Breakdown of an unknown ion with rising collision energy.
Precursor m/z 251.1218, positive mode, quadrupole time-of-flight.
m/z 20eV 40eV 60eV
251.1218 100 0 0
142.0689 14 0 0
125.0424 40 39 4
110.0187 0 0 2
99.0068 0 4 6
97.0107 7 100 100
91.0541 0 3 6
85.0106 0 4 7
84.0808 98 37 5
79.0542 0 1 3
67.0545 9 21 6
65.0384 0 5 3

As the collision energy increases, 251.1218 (C13H19N2OS+) gives way to 97.0107 (C5H5S+) as the dominant ion.
1. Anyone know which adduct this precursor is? [M+H-CH3OH]+
2. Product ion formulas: 142.0689 C7H12NS+, 125.0424 C7H9S+, 97.0107 C5H5S+, 84.0808 C5H10N+, 67.0545 C5H7+
3. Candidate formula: C14H22N2O2S
4. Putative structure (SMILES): COC1(CNC(=O)NCC(C)c2ccsc2)CCC1
